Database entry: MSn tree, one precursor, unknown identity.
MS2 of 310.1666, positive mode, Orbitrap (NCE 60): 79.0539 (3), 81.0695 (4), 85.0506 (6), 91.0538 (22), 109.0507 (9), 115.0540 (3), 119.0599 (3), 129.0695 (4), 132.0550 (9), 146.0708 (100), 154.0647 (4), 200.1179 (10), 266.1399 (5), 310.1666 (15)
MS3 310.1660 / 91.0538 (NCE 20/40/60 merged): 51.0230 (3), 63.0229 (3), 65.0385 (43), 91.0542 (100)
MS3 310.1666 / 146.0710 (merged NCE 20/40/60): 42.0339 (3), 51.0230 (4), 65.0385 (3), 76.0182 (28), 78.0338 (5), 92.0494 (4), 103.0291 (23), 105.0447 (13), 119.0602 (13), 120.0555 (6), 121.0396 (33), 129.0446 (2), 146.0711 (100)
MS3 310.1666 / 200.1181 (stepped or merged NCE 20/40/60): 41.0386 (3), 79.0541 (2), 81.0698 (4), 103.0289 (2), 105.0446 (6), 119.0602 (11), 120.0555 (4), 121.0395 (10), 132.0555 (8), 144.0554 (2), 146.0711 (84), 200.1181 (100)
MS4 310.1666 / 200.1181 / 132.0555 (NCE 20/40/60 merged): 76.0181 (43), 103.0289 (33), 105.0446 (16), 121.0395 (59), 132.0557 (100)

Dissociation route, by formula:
C17H20N5O+, minus C9H12N2O gives C8H8N3+
C17H20N5O+, minus C5H6N2O gives C12H14N3+, minus C5H8 gives C7H6N3+
1. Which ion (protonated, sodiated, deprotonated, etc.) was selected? [M+H]+
2. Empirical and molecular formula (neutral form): C17H19N5O
3. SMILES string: Cc1cnc(OCC2CCCN(c3ccc(C#N)cn3)C2)nc1
